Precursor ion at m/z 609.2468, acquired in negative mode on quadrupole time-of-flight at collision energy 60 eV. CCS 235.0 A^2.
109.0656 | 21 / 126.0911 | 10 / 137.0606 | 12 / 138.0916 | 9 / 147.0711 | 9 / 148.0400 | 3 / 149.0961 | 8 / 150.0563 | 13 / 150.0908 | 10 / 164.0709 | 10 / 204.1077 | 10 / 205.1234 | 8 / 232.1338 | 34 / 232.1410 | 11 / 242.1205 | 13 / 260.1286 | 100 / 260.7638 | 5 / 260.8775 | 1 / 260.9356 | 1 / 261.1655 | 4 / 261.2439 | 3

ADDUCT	[2M-H]-
FORMULA	C16H19NO5
FRAGMENTS	260.1286 C15H18NO3-, 232.1338 C14H18NO2-, 109.0656 C7H9O-
RDBE	8
GROUPS	carboxylic acid; amide; furan
SMILES	O=C(O)C1c2ccoc2CCN1C(=O)C1OCC2CCCC21
